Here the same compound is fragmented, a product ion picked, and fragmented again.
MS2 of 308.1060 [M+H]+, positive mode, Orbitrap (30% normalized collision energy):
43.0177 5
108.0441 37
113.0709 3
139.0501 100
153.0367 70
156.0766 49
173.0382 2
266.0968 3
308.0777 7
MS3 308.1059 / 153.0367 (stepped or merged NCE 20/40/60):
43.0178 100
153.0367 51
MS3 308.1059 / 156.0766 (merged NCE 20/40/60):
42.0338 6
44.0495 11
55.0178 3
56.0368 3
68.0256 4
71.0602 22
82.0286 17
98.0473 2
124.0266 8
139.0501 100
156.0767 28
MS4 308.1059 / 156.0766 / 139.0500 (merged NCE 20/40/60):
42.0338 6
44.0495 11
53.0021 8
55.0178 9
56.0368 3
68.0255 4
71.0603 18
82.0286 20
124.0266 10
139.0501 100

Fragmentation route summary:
C14H18N3O3S+, minus C6H9N3O2 gives C8H9OS+
C14H18N3O3S+, minus C8H8OS gives C6H10N3O2+, minus H3N gives C6H7N2O2+
Proposed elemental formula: C14H17N3O3S. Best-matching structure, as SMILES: COc1nn(C)cc1C(=O)NCCc1ccc(C(C)=O)s1.
